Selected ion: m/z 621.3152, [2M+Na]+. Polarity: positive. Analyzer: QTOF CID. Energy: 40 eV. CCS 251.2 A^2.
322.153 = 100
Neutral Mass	299.1634
Formula	C17H21N3O2
